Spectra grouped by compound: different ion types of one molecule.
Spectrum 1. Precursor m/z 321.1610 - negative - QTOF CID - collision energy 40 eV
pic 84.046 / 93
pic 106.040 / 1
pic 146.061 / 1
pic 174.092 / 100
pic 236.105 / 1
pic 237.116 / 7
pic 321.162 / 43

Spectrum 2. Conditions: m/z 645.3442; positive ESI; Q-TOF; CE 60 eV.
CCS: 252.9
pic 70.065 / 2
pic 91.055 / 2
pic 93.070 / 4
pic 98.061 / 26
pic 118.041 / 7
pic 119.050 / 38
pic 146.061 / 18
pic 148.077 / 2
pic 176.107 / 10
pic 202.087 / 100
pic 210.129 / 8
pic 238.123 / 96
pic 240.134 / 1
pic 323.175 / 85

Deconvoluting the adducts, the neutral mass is 322.1683 from 321.1610 as [M-H]-, 322.1685 from 645.3442 as [2M+H]+.
{"formula": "C20H22N2O2", "fragments": "from the [M-H]- precursor, 237.116 C16H15NO-; 174.092 C11H12NO-; 84.046 C4H6NO-", "smiles": "CCc1cccc(NC(=O)c2ccc(CN3CCCC3=O)cc2)c1", "name": "N-(3-ethylphenyl)-4-[(2-oxopyrrolidin-1-yl)methyl]benzamide"}
